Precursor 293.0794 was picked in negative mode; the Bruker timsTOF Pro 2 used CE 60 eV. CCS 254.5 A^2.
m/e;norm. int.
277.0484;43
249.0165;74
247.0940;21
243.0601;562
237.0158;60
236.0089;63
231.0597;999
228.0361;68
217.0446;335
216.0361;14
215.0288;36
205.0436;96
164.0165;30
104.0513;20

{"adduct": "[M-H]-", "formula": "C14H18N2OS2", "smiles": "C1CSC(c2nc3sc(C(C)(C)C)cc3c(=O)[nH]2)C1"}
